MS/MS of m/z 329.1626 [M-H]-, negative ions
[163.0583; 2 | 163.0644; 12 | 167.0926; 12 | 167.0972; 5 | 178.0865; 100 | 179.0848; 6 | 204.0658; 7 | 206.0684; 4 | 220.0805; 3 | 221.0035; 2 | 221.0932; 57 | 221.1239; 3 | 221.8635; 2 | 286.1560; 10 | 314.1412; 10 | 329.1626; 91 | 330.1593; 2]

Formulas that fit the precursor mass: C17H22N4O3 (+2.1 ppm), C15H24F2N4S (+2.7 ppm), C9H26N6O5S (+4.1 ppm), C14H26N4O3S (-8.1 ppm); 38 CHNOPSFCl formulas within 10 ppm. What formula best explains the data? C17H22N4O3. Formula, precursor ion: C17H21N4O3-. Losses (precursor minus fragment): CH3 (a methyl radical) to 314.1412. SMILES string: COc1cccc2c1OCC(NC(=O)NCCc1ccnn1C)C2. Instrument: Bruker timsTOF Pro 2. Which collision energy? 20 eV. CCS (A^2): 183.9.
